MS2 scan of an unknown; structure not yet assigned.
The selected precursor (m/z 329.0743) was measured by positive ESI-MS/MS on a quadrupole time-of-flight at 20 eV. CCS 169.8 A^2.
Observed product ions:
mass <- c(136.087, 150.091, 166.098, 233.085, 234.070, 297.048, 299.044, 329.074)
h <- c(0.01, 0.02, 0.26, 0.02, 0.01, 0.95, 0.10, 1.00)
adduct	[M+H]+
neutral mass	328.0664
formula	C12H16N4O3S2
smiles	C(OC)c1nc2n(n1)CCCC2NS(=O)(=O)c1cccs1
name	N-[2-(methoxymethyl)-5H,6H,7H,8H-[1,2,4]triazolo[1,5-a]pyridin-8-yl]thiophene-2-sulfonamide
